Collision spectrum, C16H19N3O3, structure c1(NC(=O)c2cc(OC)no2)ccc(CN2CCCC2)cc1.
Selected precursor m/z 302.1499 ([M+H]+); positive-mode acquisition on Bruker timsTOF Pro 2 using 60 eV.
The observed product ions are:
68.9967 (rel. int. 96) (C3HO2+),
70.0287 (rel. int. 253) (C3H4NO+),
72.0808 (rel. int. 72) (C4H10N+),
77.0386 (rel. int. 434) (C6H5+),
79.0540 (rel. int. 107) (C6H7+),
83.0002 (rel. int. 213) (C3HNO2+),
89.0386 (rel. int. 72) (C7H5+),
91.0541 (rel. int. 69) (C7H7+),
98.0240 (rel. int. 76) (C4H4NO2+),
106.0651 (rel. int. 139) (C7H8N+),
107.0497 (rel. int. 999),
116.0506 (rel. int. 55) (C8H6N+),
125.0345 (rel. int. 55) (C5H5N2O2+),
126.0190 (rel. int. 889) (C5H4NO3+),
131.0607 (rel. int. 73) (C8H7N2+),
132.0446 (rel. int. 77) (C8H6NO+)
CCS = 181.7
